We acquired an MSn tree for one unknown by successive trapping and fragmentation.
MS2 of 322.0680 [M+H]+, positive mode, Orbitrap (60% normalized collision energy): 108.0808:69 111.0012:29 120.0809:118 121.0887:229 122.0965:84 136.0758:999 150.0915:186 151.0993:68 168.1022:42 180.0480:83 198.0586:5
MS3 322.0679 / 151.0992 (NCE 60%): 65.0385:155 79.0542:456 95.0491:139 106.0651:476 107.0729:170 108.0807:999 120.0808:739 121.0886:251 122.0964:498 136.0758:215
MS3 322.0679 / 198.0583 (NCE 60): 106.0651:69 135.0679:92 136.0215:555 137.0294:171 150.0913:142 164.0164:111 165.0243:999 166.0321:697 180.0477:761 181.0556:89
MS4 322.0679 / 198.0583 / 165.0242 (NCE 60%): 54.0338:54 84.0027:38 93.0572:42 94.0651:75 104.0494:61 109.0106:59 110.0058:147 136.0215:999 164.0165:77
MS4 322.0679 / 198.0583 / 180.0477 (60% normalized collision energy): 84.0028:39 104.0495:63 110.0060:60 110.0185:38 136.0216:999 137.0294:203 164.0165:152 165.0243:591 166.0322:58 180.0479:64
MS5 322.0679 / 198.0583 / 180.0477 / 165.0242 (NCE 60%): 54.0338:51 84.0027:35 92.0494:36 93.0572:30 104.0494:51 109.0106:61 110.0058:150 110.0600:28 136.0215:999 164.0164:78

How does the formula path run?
C14H16N3O2S2+, minus C5H3N2OS2 gives C9H13NO+
C14H16N3O2S2+, minus C5H4N2S gives C9H12NO2S+, minus CH5O gives C8H7NOS+
C14H16N3O2S2+, minus C5H4N2S gives C9H12NO2S+, minus H2O gives C9H10NOS+, minus CH3 gives C8H7NOS+
- Give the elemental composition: C14H15N3O2S2
- Enter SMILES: COc1c(C)cnc(C[S+]([O-])c2nc3sccc3[nH]2)c1C
